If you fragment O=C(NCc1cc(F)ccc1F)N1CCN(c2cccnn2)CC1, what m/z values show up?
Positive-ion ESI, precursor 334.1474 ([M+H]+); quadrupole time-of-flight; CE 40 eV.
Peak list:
* 95.061 = 9 "C5H7N2+"
* 96.057 = 8
* 120.056 = 11
* 122.072 = 100
* 127.036 = 14 "C7H5F2+"
* 148.051 = 3 "C7H6N3O+"
* 148.088 = 53
* 149.086 = 12
* 163.062 = 18 "C7H7N4O+"
* 165.078 = 4 "C7H9N4O+"
* 165.114 = 32
* 191.094 = 29 "C9H11N4O+"
CCS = 165.6
